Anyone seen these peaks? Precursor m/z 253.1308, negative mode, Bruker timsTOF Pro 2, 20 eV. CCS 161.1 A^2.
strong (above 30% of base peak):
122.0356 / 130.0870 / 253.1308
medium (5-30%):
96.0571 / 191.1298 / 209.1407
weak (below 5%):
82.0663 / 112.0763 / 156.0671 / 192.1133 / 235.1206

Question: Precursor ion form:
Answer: [M-H]-
Question: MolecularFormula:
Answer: C11H18N4O3
Question: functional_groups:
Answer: carboxylic acid; amide
Question: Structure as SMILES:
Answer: C(=O)(Cc1nc(C)n[nH]1)NC(CC(C)C)C(=O)O
